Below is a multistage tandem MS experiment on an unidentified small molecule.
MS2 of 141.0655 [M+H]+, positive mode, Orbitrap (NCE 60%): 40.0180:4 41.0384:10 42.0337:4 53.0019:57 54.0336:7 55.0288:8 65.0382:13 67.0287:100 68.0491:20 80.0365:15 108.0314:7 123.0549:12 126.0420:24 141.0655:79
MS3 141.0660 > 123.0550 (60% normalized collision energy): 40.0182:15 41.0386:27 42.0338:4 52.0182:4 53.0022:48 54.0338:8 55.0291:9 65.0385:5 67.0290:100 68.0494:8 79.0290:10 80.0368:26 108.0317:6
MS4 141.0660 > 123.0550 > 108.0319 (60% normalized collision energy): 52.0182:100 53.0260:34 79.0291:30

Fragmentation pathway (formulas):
C6H9N2O2+ -(H2O)-> C6H7N2O+ -(CH3)-> C5H4N2O+
Formula: C6H8N2O2
Smiles: CCc1cc(C(=O)O)n[nH]1
